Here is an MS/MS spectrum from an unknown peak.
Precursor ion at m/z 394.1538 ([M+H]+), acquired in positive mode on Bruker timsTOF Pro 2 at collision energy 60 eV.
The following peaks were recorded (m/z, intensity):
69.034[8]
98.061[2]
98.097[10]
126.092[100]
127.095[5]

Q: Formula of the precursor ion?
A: C19H25ClN3O4+
Q: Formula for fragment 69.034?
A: C4H5O+
Q: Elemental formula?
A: C19H24ClN3O4
Q: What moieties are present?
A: amide, lactam, benzene ring, morpholine, aryl chloride
Q: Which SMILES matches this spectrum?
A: CCC(C(=O)Nc1ccc(C(=O)N2CCOCC2)c(Cl)c1)N1CCCC1=O
